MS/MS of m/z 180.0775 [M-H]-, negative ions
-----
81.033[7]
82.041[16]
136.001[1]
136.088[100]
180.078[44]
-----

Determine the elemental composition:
C8H11N3O2
Which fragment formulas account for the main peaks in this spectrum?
136.088 C7H10N3-; 82.041 C3H4N3-; 81.033 C3H3N3-
Moieties:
carboxylic acid
Translate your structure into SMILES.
n12cnnc1CCC(C(=O)O)CC2
Which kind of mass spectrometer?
Orbitrap ID-X
Energy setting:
NCE 20
